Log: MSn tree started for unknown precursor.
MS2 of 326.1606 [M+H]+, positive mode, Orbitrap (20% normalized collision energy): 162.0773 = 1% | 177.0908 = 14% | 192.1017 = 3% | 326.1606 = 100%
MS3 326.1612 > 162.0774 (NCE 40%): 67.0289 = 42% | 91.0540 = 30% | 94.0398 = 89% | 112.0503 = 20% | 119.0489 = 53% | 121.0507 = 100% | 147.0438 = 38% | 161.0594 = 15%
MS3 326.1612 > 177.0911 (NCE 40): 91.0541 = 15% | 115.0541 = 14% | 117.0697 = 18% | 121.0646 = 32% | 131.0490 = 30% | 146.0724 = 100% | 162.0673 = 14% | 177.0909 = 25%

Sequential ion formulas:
C17H20N5O2+ -(C10H12O2)-> C7H8N5+
C17H20N5O2+ -(C6H7N5)-> C11H13O2+
Formula: C17H19N5O2
Smiles: COc1cc2c(cc1OC)CN(c1nccn3c(C)nnc13)CC2
